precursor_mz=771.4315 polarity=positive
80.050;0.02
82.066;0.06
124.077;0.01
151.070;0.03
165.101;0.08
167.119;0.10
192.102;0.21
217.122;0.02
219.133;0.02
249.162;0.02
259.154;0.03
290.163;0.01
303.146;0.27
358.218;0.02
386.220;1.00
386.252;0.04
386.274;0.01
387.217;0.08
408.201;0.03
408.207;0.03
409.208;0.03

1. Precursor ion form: [2M+H]+
2. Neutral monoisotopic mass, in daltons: 385.2114
3. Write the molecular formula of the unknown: C20H27N5O3
4. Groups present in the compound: amide, methoxy, secondary amine, benzene ring, piperidine
5. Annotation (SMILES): COc1cc2c(cc1OC)CN(C(=O)c1nnn(C3CCNCC3)c1C)CC2
6. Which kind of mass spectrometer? Bruker timsTOF Pro 2
7. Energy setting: 40 eV
8. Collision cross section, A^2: 275.2
